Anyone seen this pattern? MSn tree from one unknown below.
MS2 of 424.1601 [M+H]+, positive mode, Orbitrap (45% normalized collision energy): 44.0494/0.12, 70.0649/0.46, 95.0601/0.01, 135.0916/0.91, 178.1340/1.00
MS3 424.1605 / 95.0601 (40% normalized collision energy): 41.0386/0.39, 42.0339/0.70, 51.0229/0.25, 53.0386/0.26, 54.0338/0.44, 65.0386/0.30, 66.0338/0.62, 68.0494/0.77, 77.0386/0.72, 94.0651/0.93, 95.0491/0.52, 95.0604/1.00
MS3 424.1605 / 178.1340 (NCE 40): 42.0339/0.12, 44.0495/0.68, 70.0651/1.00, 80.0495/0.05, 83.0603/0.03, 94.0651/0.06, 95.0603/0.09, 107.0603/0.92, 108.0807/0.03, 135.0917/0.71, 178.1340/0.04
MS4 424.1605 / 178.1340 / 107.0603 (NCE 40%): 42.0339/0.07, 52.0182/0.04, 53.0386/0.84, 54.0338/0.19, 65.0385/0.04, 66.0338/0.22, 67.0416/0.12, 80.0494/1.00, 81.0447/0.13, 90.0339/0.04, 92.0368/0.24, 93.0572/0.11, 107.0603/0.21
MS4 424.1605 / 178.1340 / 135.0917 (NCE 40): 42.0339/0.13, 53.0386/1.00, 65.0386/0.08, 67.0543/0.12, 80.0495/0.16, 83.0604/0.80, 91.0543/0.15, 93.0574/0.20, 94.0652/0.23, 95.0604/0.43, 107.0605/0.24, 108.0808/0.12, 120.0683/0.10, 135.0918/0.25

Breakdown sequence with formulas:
C22H23FN5OS+, minus C17H16FN3OS gives C5H7N2+
C22H23FN5OS+, minus C12H7FN2OS gives C10H16N3+, minus C4H9N gives C6H7N2+
C22H23FN5OS+, minus C12H7FN2OS gives C10H16N3+, minus C2H5N gives C8H11N2+
FORMULA: C22H22FN5OS
SMILES: Cc1[nH]ncc1C1CCN(Cc2nc3cc(-c4ccc(F)cc4)sc3c(=O)[nH]2)CC1
